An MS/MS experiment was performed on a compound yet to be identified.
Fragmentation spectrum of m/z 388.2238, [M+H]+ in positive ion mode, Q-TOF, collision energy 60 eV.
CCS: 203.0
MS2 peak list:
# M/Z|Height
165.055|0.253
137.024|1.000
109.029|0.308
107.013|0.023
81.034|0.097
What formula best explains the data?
C21H29N3O4
Proposed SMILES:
CCCOc1ccc(C(=O)N2CCOC(Cn3cc(C)cn3)C2)cc1OCC
